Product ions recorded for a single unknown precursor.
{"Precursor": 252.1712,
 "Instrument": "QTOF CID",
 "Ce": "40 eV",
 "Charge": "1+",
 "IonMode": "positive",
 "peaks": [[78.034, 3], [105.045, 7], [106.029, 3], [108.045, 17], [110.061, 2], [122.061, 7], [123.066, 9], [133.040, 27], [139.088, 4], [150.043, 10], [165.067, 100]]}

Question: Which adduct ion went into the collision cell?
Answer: [M+H]+
Question: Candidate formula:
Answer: C13H21N3O2
Question: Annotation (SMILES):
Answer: CCC(CC)NC(=O)NCc1ccc(OC)nc1
Question: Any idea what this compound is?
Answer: 1-[(6-methoxypyridin-3-yl)methyl]-3-(pentan-3-yl)urea
